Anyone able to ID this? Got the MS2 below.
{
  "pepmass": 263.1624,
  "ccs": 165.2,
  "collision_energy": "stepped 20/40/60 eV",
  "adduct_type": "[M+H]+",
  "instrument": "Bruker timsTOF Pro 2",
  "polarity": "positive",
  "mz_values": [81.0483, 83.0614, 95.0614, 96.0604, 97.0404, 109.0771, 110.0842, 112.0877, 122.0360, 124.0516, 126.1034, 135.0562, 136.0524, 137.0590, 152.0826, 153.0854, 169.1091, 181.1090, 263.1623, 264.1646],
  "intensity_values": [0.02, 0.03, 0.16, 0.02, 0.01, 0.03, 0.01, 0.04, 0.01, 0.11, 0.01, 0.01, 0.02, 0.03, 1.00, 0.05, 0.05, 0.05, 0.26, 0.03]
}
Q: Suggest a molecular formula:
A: C12H18N6O
Q: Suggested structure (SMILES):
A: CCc1nn(C)cc1NC(=O)NCc1c[nH]nc1C
